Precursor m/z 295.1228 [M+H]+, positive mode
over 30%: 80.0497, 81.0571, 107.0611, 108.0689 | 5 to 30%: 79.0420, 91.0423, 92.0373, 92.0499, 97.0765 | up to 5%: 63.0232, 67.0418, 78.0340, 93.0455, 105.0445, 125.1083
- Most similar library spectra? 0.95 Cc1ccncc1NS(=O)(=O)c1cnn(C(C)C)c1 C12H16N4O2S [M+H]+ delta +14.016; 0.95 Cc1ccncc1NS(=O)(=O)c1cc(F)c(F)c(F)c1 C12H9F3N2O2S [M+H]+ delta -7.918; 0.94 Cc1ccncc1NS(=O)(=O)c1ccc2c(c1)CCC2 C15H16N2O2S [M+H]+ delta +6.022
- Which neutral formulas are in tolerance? C13H18N4O2S (+1.6 ppm), C11H23N2O3PS (-4.0 ppm), C12H22O6S (+6.2 ppm), C15H16F2N2O2 (-8.4 ppm), C13H15FN4O3 (+9.2 ppm); 32 CHNOPSFCl formulas within 10 ppm
- Formula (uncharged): C13H18N4O2S
- Ion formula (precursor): C13H19N4O2S+
- Interpreted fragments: 108.0689 C6H8N2+, 107.0611 C6H7N2+, 97.0765 C5H9N2+, 92.0499 C6H6N+, 92.0373 C5H4N2+, 91.0423 C6H5N+, 80.0497 C5H6N+, 79.0420 C5H5N+
- IHD? 7
- Inferred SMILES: CCn1nc(C)c(S(=O)(=O)Nc2cccnc2C)c1C
- Molecule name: 1-ethyl-3,5-dimethyl-N-(2-methylpyridin-3-yl)-1H-pyrazole-4-sulfonamide
- Instrument: Bruker timsTOF Pro 2
- Energy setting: 60 eV
- CCS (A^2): 169.4
